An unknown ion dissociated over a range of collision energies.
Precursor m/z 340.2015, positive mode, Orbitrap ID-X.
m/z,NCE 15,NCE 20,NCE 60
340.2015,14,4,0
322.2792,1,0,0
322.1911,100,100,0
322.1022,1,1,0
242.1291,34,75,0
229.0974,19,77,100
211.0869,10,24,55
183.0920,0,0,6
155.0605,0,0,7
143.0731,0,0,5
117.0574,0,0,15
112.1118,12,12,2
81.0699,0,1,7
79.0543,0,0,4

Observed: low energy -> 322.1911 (C20H24N3O+) base peak; high energy -> 229.0974 (C13H13N2O2+) base peak.
1. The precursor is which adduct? [M+H]+
2. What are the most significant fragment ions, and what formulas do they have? 322.1911 C20H24N3O+, 242.1291 C14H16N3O+, 229.0974 C13H13N2O2+, 211.0869 C13H11N2O+, 112.1118 C7H14N+
3. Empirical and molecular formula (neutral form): C20H25N3O2
4. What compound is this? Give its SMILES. CN(CC1(O)CCCC1)C(=O)c1nn(-c2ccccc2)c2c1CCC2
